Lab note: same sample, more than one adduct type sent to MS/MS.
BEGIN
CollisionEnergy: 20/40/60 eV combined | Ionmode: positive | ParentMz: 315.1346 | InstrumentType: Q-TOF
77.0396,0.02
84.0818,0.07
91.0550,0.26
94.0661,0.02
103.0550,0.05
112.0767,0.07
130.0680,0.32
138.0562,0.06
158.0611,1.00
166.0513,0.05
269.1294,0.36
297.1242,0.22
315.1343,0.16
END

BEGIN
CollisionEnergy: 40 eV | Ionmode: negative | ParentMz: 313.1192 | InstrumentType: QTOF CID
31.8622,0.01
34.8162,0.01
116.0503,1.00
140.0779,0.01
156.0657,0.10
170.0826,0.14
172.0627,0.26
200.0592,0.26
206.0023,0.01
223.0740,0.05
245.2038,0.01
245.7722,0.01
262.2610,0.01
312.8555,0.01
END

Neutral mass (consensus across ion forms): 314.1273 from 315.1346 as [M+H]+, 314.1265 from 313.1192 as [M-H]-
FORMULA: C17H18N2O4
FRAGMENTS: from the [M-H]- precursor, 223.0740 C10H11N2O4-, 200.0592 C11H8N2O2-, 156.0657 C7H10NO3-, 116.0503 C8H6N-
SMILES: C(=O)(O)C1CCCN(C(=O)c2cc(-c3ccc(C)cc3)no2)C1
